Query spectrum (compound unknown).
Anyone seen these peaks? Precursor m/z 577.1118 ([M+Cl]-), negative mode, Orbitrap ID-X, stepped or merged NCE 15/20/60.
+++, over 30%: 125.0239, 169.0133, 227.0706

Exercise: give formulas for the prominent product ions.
227.0706 C14H11O3-; 125.0239 C6H5O3-
Assign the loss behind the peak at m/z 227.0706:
C13H15ClO9
Formula:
C27H26O12
Determine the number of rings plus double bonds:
15
What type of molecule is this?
Stilbenes
Functional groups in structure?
ester; phenol; alcohol; glycoside; benzene ring
Which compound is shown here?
Resveratrol 4'-(6-galloylglucoside)
SMILES:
O=C(OCC1OC(Oc2ccc(C=Cc3cc(O)cc(O)c3)cc2)C(O)C(O)C1O)c1cc(O)c(O)c(O)c1
